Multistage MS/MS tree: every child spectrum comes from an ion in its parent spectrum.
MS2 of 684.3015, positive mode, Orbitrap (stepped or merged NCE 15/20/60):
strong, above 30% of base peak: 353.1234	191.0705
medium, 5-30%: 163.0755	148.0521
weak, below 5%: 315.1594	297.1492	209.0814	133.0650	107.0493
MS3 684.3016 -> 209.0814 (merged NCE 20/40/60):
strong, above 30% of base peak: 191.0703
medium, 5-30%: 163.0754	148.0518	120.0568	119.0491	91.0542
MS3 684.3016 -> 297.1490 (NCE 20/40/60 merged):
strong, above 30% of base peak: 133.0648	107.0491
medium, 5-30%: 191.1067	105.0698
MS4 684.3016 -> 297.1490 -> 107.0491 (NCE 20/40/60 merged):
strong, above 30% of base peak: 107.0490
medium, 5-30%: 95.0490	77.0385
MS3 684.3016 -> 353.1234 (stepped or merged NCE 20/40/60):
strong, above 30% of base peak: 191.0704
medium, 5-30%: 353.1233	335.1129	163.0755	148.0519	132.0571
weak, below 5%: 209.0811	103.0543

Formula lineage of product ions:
C36H46NO12+ -(C25H33NO8)-> C11H13O4+
C36H46NO12+ -(C17H25NO9)-> C19H21O3+ -(C12H14O2)-> C7H7O+
C36H46NO12+ -(C19H25NO4)-> C17H21O8+
adduct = [M+NH4]+
formula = C36H42O12
class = Linear diarylheptanoids
smiles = O1C(COC(=O)C=Cc2ccc(OC)c(OC)c2)C(O)C(O)C(O)C1OC(CCc1ccc(O)cc1)CC(=O)CCc1ccc(O)cc1
